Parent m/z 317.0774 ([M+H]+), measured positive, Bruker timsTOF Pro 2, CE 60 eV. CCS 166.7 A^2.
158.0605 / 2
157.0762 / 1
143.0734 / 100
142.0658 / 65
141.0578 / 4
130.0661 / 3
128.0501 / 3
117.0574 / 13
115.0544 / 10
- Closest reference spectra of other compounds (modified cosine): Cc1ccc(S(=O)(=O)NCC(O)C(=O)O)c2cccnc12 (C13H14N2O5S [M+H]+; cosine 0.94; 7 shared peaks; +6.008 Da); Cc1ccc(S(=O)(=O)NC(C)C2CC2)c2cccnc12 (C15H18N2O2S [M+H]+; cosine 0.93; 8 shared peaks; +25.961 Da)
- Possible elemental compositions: C9H18Cl2N4O4 (-1.2 ppm), C13H14F2N2O3S (+2.5 ppm), C9H13FN8S2 (+4.0 ppm), C15H21ClOS2 (-6.7 ppm), C11H14ClFN6S (+8.9 ppm); 72 CHNOPSFCl formulas within 10 ppm
- Give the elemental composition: C13H14F2N2O3S
- Formula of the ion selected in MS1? C13H15F2N2O3S+
- What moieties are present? alcohol; sulfonamide; benzene ring; pyridine
- Structure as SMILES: Cc1ccc(S(=O)(=O)NCC(F)(F)CO)c2cccnc12
